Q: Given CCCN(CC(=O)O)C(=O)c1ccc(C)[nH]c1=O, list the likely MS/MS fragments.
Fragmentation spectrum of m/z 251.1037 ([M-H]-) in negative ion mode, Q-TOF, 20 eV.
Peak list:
116.072 : 139 <C5H10NO2->, 152.035 : 88, 164.059 : 86 <C8H8N2O2->, 207.114 : 999 <C11H15N2O2->, 251.104 : 57 <C12H15N2O4->
Ion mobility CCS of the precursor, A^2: 156.2
